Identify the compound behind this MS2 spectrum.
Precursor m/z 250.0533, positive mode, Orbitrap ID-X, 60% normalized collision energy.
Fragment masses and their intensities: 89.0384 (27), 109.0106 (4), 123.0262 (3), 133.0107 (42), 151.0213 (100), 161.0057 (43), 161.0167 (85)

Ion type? [M+H]+. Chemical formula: C12H11NO3S. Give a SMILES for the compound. CC(NC(=O)c1ccc2sccc2c1)C(=O)O.
